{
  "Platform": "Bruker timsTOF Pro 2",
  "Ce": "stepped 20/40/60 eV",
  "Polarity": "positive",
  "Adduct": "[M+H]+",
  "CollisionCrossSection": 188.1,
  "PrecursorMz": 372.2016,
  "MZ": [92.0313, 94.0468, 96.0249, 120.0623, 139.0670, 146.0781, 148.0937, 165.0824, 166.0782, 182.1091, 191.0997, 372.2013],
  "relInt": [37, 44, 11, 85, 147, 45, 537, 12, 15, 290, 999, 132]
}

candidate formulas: C17H24F3N5O (+2.8 ppm), C12H31ClN7O2P (-6.0 ppm), C12H27F2N7O2S (+7.6 ppm), C17H30N3O4P (-8.3 ppm), C13H27F2N5O5 (-10.0 ppm); 47 CHNOPSFCl formulas within 10 ppm
formula: C17H24F3N5O
groups: tertiary amine; urea; pyridine; piperazine; pyrrolidine; aryl fluoride
name: N-{[1-(2,2-difluoroethyl)pyrrolidin-2-yl]methyl}-4-(3-fluoropyridin-2-yl)piperazine-1-carboxamide
smiles: O=C(NCC1CCCN1CC(F)F)N1CCN(c2ncccc2F)CC1
